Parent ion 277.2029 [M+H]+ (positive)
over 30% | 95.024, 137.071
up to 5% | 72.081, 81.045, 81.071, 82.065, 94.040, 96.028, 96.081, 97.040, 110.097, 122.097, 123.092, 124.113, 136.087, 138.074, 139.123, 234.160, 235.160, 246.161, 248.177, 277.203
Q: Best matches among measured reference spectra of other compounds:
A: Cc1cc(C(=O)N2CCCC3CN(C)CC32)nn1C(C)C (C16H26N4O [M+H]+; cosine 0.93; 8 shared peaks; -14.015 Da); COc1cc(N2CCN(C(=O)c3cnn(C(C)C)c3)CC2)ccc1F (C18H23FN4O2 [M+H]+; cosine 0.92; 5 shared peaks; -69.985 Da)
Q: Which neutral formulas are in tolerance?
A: C15H24N4O (+2.2 ppm), C15H32S2 (+3.9 ppm), C12H28N4OS (-10.0 ppm); 8 CHNOPSFCl formulas within 10 ppm
Q: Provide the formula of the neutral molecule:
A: C15H24N4O
Q: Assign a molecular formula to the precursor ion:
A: C15H25N4O+
Q: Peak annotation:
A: 234.160 C13H20N3O+, 137.071 C7H9N2O+, 136.087 C7H10N3+, 110.097 C7H12N+, 95.024 C4H3N2O+
Q: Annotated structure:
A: CC(C)n1ccc(C(=O)N2C3CCC2CN(C)CC3)n1
Q: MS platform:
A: Bruker timsTOF Pro 2
Q: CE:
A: 40 eV
Q: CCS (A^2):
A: 166.1
